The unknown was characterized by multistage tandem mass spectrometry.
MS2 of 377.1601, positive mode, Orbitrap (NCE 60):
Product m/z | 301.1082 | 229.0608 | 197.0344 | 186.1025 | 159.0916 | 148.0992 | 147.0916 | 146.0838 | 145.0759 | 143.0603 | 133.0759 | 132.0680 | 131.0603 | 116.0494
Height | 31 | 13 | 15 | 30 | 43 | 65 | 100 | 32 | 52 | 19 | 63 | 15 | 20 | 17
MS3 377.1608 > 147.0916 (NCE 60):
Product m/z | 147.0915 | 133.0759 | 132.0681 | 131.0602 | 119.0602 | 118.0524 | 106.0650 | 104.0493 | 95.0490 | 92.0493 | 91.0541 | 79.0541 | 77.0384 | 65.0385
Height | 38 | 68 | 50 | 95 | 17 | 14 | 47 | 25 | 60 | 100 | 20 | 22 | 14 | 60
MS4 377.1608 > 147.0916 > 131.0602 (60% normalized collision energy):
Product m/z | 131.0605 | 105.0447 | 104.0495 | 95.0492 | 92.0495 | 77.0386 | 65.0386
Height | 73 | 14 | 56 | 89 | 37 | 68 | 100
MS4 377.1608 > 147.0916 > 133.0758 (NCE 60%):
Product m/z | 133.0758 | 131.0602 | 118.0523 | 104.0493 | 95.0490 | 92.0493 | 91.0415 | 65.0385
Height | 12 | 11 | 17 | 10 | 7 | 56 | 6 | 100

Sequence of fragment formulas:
C21H21N4O3+ -(C12H10N2O3)-> C9H11N2+ -(CH4)-> C8H7N2+
C21H21N4O3+ -(C12H10N2O3)-> C9H11N2+ -(CH2)-> C8H9N2+
1. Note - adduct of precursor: [M+H]+
2. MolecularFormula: C21H20N4O3
3. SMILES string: COC(=O)c1cc(C(=O)N2CCN(C)c3ccccc32)n(-c2ccccc2)n1
